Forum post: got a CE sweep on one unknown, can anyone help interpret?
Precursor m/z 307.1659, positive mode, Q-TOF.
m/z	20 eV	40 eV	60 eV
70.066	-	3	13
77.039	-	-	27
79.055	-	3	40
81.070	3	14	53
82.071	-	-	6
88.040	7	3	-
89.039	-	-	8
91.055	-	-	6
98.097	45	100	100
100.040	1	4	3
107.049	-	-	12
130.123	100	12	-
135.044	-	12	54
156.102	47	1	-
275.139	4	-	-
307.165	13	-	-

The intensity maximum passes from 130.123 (C7H16NO+) at low energy to 98.097 (C6H12N+) at high energy.
adduct	[M+H]+
fragments	156.102 C8H14NO2+; 135.044 C8H7O2+; 130.123 C7H16NO+; 107.049 C7H7O+; 98.097 C6H12N+; 81.070 C6H9+; 79.055 C6H7+; 77.039 C6H5+
formula	C16H22N2O4
smiles	COC1CCC(C)N(C(=O)NCc2cccc(C(=O)O)c2)C1
